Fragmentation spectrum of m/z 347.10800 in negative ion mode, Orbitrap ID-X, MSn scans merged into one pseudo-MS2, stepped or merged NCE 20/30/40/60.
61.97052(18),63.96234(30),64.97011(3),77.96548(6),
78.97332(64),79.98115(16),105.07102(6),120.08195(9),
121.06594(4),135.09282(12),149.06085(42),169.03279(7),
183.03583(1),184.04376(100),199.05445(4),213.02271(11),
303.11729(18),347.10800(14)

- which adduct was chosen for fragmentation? [M-H]-
- Molecule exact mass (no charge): 348.1144
- Candidate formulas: C10H20N8O2S2 (+0.6 ppm), C20H19F3S (-2.0 ppm), C17H20N2O4S (+2.6 ppm), C12H18ClF5N4 (+3.6 ppm); 47 CHNOPSFCl formulas within 5 ppm
- Which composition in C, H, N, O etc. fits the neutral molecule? C17H20N2O4S
- Elucidated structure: CCc1cccnc1CNS(=O)(=O)c1cc(C(=O)O)cc(C)c1C
- What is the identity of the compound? 3-{[(3-ethylpyridin-2-yl)methyl]sulfamoyl}-4,5-dimethylbenzoic acid
